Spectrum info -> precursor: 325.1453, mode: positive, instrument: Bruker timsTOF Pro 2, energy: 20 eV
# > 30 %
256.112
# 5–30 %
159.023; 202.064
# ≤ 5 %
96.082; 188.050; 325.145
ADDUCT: [M+H]+
NEUTRAL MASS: 324.1368
FORMULA: C13H20N6O2S
FRAGMENTS: 256.112 C11H18N3O2S+; 202.064 C7H12N3O2S+; 159.023 C5H7N2O2S+
GROUPS: sulfonamide; pyrazole
SMILES: Cc1nn(C)cc1S(=O)(=O)N1CCCC(n2ccnn2)CC1
